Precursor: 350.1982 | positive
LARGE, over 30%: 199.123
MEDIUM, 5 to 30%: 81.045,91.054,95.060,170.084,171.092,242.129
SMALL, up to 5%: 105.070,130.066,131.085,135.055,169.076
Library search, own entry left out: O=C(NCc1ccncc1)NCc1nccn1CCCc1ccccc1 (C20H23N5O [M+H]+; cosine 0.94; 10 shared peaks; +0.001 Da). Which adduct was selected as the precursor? [M+H]+. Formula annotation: C20H23N5O. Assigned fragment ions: 242.129 C14H16N3O+; 199.123 C13H15N2+; 95.060 C5H7N2+; 91.054 C7H7+; 81.045 C4H5N2+. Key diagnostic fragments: 91.054 = benzyl/tropylium. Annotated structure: C(=O)(NCc1cccnc1)NCc1nccn1CCCc1ccccc1. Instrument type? Bruker timsTOF Pro 2. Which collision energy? 40 eV. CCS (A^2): 181.9.
